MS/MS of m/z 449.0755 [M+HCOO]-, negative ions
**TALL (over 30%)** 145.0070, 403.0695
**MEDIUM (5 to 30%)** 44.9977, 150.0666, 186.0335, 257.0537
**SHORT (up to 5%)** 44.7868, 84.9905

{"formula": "C15H15F3N4O4S", "fragments": "403.0695 C15H14F3N4O4S-", "smiles": "Cn1cnc(S(=O)(=O)NC2CCN(c3cccc(OC(F)(F)F)c3)C2=O)c1", "instrument": "Orbitrap ID-X", "collision_energy": "20% (normalized)"}
